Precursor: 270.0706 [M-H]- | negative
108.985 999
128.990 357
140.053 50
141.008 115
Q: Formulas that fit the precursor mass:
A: C14H13N3OS (-0.2 ppm), C13H15ClFNO2 (+1.3 ppm), C10H16ClF2NO3 (-3.0 ppm), C8H16Cl2FN5 (+4.4 ppm), C16H14ClNO (+5.5 ppm); 26 CHNOPSFCl formulas within 10 ppm
Q: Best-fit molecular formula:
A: C13H15ClFNO2
Q: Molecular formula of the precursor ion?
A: C13H14ClFNO2-
Q: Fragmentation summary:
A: 128.990 C6H3ClF-, 108.985 C6H2Cl-
Q: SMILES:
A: Fc1cc(Cl)ccc1CN1CCCCC1C(=O)O
Q: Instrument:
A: Bruker timsTOF Pro 2
Q: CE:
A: 60 eV
